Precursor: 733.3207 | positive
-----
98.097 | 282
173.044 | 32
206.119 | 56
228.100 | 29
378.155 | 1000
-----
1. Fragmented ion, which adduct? [2M+Na]+
2. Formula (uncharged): C18H21N5O3
3. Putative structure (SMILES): Cn1cc(-c2nc(C3CCCCCN3C(=O)Cc3ccoc3)no2)cn1
4. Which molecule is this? 2-(furan-3-yl)-1-{2-[5-(1-methyl-1H-pyrazol-4-yl)-1,2,4-oxadiazol-3-yl]azepan-1-yl}ethan-1-one
5. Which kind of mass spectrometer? Bruker timsTOF Pro 2
6. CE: 60 eV
7. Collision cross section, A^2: 260.0
